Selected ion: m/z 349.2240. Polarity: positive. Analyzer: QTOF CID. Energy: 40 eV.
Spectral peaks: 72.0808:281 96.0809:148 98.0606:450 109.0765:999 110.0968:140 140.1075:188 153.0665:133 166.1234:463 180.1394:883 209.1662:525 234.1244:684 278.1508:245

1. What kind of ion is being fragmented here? [M+H]+
2. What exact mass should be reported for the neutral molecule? 348.2161
3. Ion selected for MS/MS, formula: C18H29N4O3+
4. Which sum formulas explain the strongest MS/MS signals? 278.1508 C14H20N3O3+; 234.1244 C12H16N3O2+; 209.1662 C12H21N2O+; 180.1394 C11H18NO+; 166.1234 C10H16NO+; 109.0765 C6H9N2+; 98.0606 C5H8NO+; 72.0808 C4H10N+
5. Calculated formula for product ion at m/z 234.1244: C12H16N3O2+
6. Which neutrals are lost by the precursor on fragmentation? C4H9N (pyrrolidine) to 278.1508
7. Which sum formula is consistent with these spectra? C18H28N4O3
8. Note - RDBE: 7
9. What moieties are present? amide; tertiary amine; piperidine; pyrrolidine; pyrimidine
10. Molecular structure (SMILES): Cn1c(CN2CCC(CC(=O)N3CCCC3)CC2)cc(=O)n(C)c1=O
